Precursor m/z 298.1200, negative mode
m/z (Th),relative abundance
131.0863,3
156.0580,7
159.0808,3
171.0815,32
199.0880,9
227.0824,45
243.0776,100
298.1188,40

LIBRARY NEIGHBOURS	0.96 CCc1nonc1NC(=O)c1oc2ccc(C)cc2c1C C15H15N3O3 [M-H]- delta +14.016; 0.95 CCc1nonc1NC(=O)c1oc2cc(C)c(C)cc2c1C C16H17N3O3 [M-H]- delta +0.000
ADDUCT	[M-H]-
NEUTRAL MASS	299.1270
CANDIDATE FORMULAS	C16H17N3O3 (+1.0 ppm), C10H23Cl2N5O (-2.3 ppm), C13H24ClF2NS (-4.4 ppm); 32 CHNOPSFCl formulas within 10 ppm
FORMULA	C16H17N3O3
FRAGMENTS	171.0815 C12H11O-; 159.0808 C11H11O-; 131.0863 C10H11-
SMILES	CCc1ccc2oc(C(=O)Nc3nonc3CC)c(C)c2c1
INSTRUMENT	Bruker timsTOF Pro 2
COLLISION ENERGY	stepped 20/40/60 eV
CCS	176.8
